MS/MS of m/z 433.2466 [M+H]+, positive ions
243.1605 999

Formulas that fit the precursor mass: C19H39ClF2N2O2S (+1.0 ppm), C23H28N8O (+1.7 ppm), C28H30F2N2 (+3.7 ppm), C25H34F2N2S (-4.1 ppm), C13H34FN8O5P (+4.5 ppm); 50 CHNOPSFCl formulas within 5 ppm. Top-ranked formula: C23H28N8O. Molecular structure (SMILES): Cc1cc(N2CCC(COc3cc(-n4nc(C)cc4C)ncn3)CC2)n2nc(C)cc2n1. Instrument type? Orbitrap ID-X. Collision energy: NCE 30%.
